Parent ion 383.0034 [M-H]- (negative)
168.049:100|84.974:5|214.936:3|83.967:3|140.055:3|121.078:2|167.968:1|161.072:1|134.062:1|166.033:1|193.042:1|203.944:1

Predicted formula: C16H14Cl2N2O3S. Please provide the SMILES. O=C(O)C1CCCCN1C(=O)c1csc(-c2ccc(Cl)c(Cl)c2)n1. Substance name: (2R)-1-[2-(3,4-dichlorophenyl)-1,3-thiazole-4-carbonyl]piperidine-2-carboxylic acid. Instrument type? Bruker timsTOF Pro 2. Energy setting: 60 eV. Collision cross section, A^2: 193.7.
